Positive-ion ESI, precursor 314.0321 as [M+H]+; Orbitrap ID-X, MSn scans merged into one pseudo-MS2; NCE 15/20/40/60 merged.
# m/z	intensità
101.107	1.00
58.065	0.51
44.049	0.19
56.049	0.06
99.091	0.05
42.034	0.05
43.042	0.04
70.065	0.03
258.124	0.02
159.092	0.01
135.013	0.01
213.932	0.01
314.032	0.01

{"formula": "C12H16BrN3S", "groups": "tertiary amine; aniline nitrogen; benzene ring; piperazine; aryl bromide", "smiles": "CN1CCN(C(=S)Nc2ccc(Br)cc2)CC1"}
